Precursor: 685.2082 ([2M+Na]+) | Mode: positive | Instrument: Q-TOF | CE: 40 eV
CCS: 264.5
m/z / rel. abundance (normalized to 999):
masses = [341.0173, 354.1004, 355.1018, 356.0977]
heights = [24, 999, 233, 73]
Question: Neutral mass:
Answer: 331.1103
Question: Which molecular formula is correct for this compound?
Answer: C15H17N5O2S
Question: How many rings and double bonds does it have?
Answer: 10
